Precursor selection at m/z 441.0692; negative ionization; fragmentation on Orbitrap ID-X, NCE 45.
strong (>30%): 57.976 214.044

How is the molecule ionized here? [M-H]-
Anyone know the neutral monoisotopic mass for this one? 442.0769
Which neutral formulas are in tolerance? C20H18N4O4S2 (-1.1 ppm), C16H15FN4O10 (-1.7 ppm), C14H23ClF4N2O3S2 (-2.3 ppm), C13H15N8O8P (+3.2 ppm); 179 CHNOPSFCl formulas within 5 ppm
Based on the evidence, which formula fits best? C20H18N4O4S2
Which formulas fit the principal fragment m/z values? 214.044 C11H8N3S-
Double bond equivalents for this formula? 14
Inferred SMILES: Cc1nn2c(CNS(=O)(=O)c3ccc4c(c3)OCCO4)c(-c3ccccc3)nc2s1
Compound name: N-({2-METHYL-6-PHENYLIMIDAZO[2,1-B][1,3,4]THIADIAZOL-5-YL}METHYL)-2,3-DIHYDRO-1,4-BENZODIOXINE-6-SULFONAMIDE
